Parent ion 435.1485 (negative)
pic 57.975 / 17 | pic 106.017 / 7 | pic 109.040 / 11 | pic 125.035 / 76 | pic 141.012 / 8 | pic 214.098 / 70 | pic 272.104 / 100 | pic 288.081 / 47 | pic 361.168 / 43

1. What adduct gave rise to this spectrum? [M-H]-
2. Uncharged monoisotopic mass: 436.1569
3. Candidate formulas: C17H26ClF5N2O3 (+1.3 ppm), C23H24N4O3S (-2.6 ppm), C21H18F2N8O (-3.2 ppm); 109 CHNOPSFCl formulas within 5 ppm
4. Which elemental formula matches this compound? C23H24N4O3S
5. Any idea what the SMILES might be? Cc1ccc(NC(=O)c2cnc(SCC(=O)NCc3ccccc3)n(C)c2=O)cc1C
6. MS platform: Orbitrap ID-X
7. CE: 60% (normalized)
